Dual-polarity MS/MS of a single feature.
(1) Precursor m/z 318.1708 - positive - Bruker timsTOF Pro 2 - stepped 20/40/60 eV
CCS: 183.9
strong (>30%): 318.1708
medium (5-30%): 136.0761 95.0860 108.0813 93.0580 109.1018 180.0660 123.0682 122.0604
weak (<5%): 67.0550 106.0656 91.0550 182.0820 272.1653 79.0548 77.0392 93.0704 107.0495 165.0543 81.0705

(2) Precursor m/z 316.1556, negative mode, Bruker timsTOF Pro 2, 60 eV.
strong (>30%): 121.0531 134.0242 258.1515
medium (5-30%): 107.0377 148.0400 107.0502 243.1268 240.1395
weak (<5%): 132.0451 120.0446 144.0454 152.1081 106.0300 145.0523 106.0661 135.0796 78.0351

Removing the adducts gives 317.1635 from 318.1708 as [M+H]+, 317.1629 from 316.1556 as [M-H]-.
FORMULA: C18H23NO4
FRAGMENTS: from the [M-H]- precursor, 258.1515 C16H20NO2-; 148.0400 C8H6NO2-; 134.0242 C7H4NO2-; 121.0531 C7H7NO-; 107.0502 C7H7O-
SMILES: Cc1cc(OCC(=O)O)ccc1NC(=O)CC1CC2CCC1C2
NAME: 2-[4-(2-{bicyclo[2.2.1]heptan-2-yl}acetamido)-3-methylphenoxy]acetic acid
